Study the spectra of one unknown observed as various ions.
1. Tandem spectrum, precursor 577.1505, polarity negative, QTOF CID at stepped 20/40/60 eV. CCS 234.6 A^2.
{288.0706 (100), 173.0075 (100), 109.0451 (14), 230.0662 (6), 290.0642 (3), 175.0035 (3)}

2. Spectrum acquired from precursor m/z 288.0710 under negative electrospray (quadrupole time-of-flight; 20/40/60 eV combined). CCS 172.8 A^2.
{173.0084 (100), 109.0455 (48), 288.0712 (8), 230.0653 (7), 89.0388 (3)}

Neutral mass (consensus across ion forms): 289.0789 from 577.1505 as [2M-H]-, 289.0783 from 288.0710 as [M-H]-
FORMULA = C12H16FNO4S
FRAGMENTS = from the [M-H]- precursor, 230.0653 C10H13FNO2S-; 173.0084 C7H6FO2S-; 109.0455 C7H6F-; 89.0388 C7H5-
SMILES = CCCN(CC(=O)O)S(=O)(=O)c1ccc(F)cc1C
